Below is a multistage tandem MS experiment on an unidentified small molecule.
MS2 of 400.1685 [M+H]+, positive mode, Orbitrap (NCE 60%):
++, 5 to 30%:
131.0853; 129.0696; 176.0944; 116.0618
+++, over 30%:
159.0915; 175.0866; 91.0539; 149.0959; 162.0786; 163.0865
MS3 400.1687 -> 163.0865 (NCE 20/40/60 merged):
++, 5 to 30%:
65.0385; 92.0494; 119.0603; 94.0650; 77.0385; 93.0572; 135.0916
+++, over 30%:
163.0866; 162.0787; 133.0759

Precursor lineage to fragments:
C21H26N3O3S+ -(C12H15NO2S)-> C9H11N2O+
{"formula": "C21H25N3O3S", "smiles": "Cc1nn(CCNS(=O)(=O)c2ccc3c(c2)CCCC3)c(C)c1-c1ccco1"}
